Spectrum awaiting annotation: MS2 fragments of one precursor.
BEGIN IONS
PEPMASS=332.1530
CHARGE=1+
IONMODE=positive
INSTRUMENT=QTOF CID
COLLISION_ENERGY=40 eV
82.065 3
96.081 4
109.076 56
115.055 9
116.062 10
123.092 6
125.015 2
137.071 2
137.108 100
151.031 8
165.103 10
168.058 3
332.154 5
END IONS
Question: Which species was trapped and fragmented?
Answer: [M+H]+
Question: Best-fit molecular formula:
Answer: C18H22ClN3O
Question: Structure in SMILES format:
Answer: CCn1nc(C)c(CC(=O)NC2CC2c2cccc(Cl)c2)c1C
Question: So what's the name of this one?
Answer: N-[(1R,2S)-2-(3-chlorophenyl)cyclopropyl]-2-(1-ethyl-3,5-dimethyl-1H-pyrazol-4-yl)acetamide
